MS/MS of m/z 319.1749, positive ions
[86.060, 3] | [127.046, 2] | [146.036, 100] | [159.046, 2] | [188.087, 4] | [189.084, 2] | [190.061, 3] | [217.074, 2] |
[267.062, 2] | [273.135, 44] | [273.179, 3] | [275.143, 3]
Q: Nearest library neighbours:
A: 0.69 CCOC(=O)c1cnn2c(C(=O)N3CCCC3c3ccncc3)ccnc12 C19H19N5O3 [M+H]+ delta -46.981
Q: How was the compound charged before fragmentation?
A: [M+H]+
Q: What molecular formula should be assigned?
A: C16H22N4O3
Q: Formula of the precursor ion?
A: C16H23N4O3+
Q: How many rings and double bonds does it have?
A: 8
Q: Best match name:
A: ethyl 7-(dipropylcarbamoyl)pyrazolo[1,5-a]pyrimidine-3-carboxylate
Q: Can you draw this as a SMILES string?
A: C(=O)(OCC)c1cnn2c(C(=O)N(CCC)CCC)ccnc12
Q: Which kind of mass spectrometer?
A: Bruker timsTOF Pro 2
Q: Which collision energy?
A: 40 eV
